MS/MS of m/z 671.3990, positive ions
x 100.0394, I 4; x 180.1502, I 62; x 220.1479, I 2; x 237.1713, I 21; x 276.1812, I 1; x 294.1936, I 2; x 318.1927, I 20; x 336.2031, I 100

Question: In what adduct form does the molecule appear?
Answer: [2M+H]+
Question: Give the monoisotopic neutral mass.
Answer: 335.1957
Question: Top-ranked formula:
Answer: C16H25N5O3
Question: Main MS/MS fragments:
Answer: 336.2031 C16H26N5O3+; 318.1927 C16H24N5O2+; 237.1713 C12H21N4O+; 180.1502 C10H18N3+; 100.0394 C4H6NO2+
Question: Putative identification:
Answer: N-({[3-(cyclohexylmethyl)-1H-pyrazol-5-yl]carbamoyl}methyl)-2-acetamidoacetamide
Question: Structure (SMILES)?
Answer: CC(=O)NCC(=O)NCC(=O)Nc1cc(CC2CCCCC2)n[nH]1
Question: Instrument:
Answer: Bruker timsTOF Pro 2
Question: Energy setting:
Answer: 20/40/60 eV combined
Question: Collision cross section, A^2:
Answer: 259.1
